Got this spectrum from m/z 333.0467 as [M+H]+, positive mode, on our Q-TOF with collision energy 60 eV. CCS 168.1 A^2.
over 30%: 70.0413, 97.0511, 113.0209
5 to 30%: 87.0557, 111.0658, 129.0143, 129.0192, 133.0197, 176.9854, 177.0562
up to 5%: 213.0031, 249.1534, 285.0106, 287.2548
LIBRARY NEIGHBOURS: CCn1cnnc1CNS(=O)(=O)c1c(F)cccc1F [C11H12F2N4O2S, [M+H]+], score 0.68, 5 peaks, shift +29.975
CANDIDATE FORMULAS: C11H10F2N4O4S (+1.0 ppm), C12H3F3N8O (+3.7 ppm), C13H17Cl2F3S (+4.3 ppm), C11H10F6N2OS (-7.2 ppm), C13H14ClF5S (-9.2 ppm); 112 CHNOPSFCl formulas within 10 ppm
FORMULA: C11H10F2N4O4S
GROUPS: ester; methoxy; sulfonamide; benzene ring; aryl fluoride
NAME: methyl 2-[3-(2,4-difluorobenzenesulfonamido)-1H-1,2,4-triazol-1-yl]acetate
SMILES: COC(=O)Cn1cnc(NS(=O)(=O)c2ccc(F)cc2F)n1
